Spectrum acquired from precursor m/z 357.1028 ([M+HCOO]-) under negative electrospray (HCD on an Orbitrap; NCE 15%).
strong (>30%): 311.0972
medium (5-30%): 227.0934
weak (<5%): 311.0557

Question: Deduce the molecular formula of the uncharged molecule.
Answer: C16H16N4OS
Question: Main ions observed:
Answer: 311.0972 C16H15N4OS-, 227.0934 C12H11N4O-
Question: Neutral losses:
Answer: CH2O2 (formic acid from the adduct) to 311.0972
Question: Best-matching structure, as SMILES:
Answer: OC(CNc1ncnc2ncccc12)(c1cccs1)C1CC1
